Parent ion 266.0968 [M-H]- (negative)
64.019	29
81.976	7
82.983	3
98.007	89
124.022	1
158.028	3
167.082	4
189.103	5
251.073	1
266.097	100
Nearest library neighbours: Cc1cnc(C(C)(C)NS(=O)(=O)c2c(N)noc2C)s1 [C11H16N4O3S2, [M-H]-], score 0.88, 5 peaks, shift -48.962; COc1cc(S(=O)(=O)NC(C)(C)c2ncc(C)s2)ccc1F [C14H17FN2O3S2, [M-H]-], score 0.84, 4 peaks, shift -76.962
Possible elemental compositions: C12H17N3O2S (-0.3 ppm), C10H11F2N7 (-1.2 ppm), C10H19FNO4P (+1.9 ppm), C9H15F2N3O4 (+3.8 ppm); 9 CHNOPSFCl formulas within 5 ppm
Formula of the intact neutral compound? C12H17N3O2S
What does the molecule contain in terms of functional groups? amide; lactam; thiazole
Annotated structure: Cc1cnc(C(C)NC(=O)C2CCCC(=O)N2)s1
MS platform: Orbitrap ID-X, MSn scans merged into one pseudo-MS2
CE: NCE 20/30/40/60 merged
